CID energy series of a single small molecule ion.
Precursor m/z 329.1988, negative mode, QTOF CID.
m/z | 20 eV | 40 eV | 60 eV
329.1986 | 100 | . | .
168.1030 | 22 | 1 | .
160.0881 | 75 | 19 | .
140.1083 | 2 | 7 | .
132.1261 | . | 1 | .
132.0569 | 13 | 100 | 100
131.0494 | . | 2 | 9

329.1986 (C18H25N4O2-) is most intense at low collision energy but is overtaken by 132.0569 (C7H6N3-) at high collision energy.
Question: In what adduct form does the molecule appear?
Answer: [M-H]-
Question: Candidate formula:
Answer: C18H26N4O2
Question: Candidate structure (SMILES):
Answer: C(CCC(=O)Nc1nc2ccccc2n1CC)NC(=O)C(C)(C)C
